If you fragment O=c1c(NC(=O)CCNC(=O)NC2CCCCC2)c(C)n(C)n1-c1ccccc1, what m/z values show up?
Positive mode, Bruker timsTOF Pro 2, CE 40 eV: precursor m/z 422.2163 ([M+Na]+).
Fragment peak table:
strong (>30%): 323.113 422.216 280.105 297.133
CCS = 209.0
